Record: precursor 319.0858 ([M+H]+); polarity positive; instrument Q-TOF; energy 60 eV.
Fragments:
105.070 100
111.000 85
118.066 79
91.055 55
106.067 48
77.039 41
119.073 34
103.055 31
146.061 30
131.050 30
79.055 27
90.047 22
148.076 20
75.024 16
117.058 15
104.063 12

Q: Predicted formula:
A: C16H15ClN2O3
Q: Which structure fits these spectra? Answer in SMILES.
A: NC(=O)Cc1ccc(NC(=O)COc2ccc(Cl)cc2)cc1
